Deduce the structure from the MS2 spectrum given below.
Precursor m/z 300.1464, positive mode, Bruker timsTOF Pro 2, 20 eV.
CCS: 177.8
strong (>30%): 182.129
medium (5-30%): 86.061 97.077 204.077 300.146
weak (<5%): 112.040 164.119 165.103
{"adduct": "[M+H]+", "formula": "C15H17N5O2", "smiles": "Cc1c(C2OCCC2NC(=O)c2ccc(C#N)[nH]2)cnn1C"}
